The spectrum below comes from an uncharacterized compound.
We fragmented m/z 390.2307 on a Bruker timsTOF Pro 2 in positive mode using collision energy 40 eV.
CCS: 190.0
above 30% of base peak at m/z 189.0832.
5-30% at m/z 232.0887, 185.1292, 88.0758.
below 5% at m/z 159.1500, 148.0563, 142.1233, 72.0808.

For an [M+H]+ ion, the uncharged species has mass 390.2307 - 1.0073 = 389.2234 Da.
formula_candidates=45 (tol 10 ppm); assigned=C20H28FN5O2; error=+1.9 ppm; rdbe=9
Given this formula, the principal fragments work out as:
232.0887 C12H11FN3O+, loss of C8H18N2O
189.0832 C11H10FN2+, loss of C9H19N3O2
185.1292 C9H17N2O2+, loss of C11H12FN3
142.1233 C8H16NO+, loss of C12H13FN4O
88.0758 C4H10NO+, loss of C16H19FN4O
Cleavage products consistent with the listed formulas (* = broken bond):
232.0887 *C(=O)NC(c1ccccc1F)c1nccn1C
189.0832 *C(c1ccccc1F)c1nccn1C
185.1292 *C(=O)NCC(C)(C)N1CCOCC1
142.1233 *CC(C)(C)N1CCOCC1
Pretty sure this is Cn1ccnc1C(NC(=O)NCC(C)(C)N1CCOCC1)c1ccccc1F - formula checks out as C20H28FN5O2.
